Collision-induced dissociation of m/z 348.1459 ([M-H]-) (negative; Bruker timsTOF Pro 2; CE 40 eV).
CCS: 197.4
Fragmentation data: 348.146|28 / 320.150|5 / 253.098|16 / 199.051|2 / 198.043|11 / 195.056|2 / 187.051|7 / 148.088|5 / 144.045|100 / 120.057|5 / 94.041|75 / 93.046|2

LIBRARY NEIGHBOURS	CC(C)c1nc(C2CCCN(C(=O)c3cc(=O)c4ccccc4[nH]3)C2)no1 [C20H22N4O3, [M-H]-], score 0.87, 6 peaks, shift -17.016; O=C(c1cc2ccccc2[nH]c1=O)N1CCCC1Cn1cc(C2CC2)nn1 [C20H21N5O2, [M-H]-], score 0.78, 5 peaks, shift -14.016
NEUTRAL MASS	349.1539
FORMULA	C19H19N5O2
NEUTRAL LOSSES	CO (carbon monoxide) to 320.150
SMILES	O=C(c1cc2ccccc2c(=O)[nH]1)N1CCC(Nc2cccnn2)CC1
